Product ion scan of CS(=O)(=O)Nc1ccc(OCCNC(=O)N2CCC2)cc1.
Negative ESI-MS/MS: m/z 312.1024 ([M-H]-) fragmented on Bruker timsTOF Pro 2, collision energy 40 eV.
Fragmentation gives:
strong (>30%): 78.9853 [CH3O2S-] 185.0152 [C7H7NO3S-]
medium (5-30%): 106.0287 [C6H4NO-] 169.9916 [C6H4NO3S-]
weak (<5%): 63.9616 [O2S-] 107.0360
CCS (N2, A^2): 180.3
